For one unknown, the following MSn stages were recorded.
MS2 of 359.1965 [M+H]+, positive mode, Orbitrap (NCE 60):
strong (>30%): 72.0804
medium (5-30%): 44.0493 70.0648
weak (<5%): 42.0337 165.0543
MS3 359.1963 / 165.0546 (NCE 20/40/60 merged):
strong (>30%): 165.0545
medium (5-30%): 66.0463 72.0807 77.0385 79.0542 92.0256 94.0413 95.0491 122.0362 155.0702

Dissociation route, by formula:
C20H27N2O4+, minus C11H18N2O gives C9H9O3+
1. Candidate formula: C20H26N2O4
2. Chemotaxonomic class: Benzenoids > Benzene and substituted derivatives > Benzoic acids and derivatives
3. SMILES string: COc1ccc(C(=O)NCc2ccc(OCCN(C)C)cc2)cc1OC
4. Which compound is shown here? Itopride
